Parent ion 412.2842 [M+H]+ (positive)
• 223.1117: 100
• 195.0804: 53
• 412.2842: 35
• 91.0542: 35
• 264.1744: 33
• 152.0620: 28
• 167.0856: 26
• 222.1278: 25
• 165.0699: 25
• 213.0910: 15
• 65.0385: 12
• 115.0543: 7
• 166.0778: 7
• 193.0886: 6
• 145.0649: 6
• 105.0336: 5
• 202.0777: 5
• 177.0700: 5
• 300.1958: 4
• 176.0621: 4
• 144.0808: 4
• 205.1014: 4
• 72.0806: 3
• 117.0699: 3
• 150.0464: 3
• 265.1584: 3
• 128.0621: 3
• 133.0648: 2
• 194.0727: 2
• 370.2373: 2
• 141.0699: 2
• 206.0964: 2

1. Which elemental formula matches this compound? C26H37NO3
2. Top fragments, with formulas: 264.1744 C19H22N+, 223.1117 C16H15O+, 195.0804 C14H11O+, 167.0856 C13H11+, 91.0542 C7H7+
3. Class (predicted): Diphenylmethanes
4. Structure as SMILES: c1cccc(C(CCN(C(C)C)C(C)C)c2cc(CO)ccc2OC(=O)C(C)C)c1
5. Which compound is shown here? Fesoterodine
6. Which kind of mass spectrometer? Orbitrap ID-X, MSn scans merged into one pseudo-MS2
7. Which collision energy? merged NCE 20/40/45/60
